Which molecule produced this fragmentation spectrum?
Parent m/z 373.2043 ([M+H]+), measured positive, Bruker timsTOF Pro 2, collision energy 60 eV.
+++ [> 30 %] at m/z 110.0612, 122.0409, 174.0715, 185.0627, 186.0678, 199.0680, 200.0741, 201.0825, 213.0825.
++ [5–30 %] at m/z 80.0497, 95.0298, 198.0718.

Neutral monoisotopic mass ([M+H]+): 373.2043 - 1.0073 = 372.1970 Da
Candidates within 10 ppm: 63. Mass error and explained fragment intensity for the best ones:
C21H29N2O2P +1.0 ppm, 78%
C20H25FN4O2 +2.3 ppm, 100%
C20H28N4OS -3.7 ppm, 89%
A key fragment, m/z 95.0298, matches C6H4F+ derived from C20H25FN4O2 and has no counterpart in C20H28N4OS.
C20H25FN4O2 accounts for the largest share of fragment intensity and is selected (+2.3 ppm, RDBE 10).
Peak-by-peak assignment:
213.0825 C13H10FN2+, loss of C7H16N2O2
201.0825 C12H10FN2+, loss of C8H16N2O2
200.0741 C12H9FN2+, loss of C8H17N2O2
199.0680 C12H8FN2+, loss of C8H18N2O2
198.0718 C13H9FN+, loss of C7H17N3O2
ID: CN1C(=O)CC(CNC(=O)C(C)(C)C)C1c1cnn(-c2ccc(F)cc2)c1  FORMULA: C20H25FN4O2
